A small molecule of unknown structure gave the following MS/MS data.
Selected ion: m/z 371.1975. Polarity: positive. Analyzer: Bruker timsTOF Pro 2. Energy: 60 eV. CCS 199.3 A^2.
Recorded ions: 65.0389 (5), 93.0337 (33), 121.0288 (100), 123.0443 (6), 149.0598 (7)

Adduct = [M+H]+
Formula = C21H26N2O4
Smiles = C(C)Oc1ccc(C(=O)N2CCC(NC(=O)c3cc(C)oc3C)CC2)cc1
